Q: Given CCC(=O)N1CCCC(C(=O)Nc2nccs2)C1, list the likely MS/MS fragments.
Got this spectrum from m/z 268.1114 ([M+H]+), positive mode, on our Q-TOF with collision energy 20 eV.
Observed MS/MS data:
84.0810: 0.13 = C5H10N+
101.0174: 0.15 = C3H5N2S+
112.0762: 0.50 = C6H10NO+
140.1076: 0.42 = C8H14NO+
157.0440: 0.02 = C6H9N2OS+
168.1026: 1.00 = C9H14NO2+
212.0860: 0.26 = C9H14N3OS+
268.1121: 0.86 = C12H18N3O2S+
CCS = 154.8
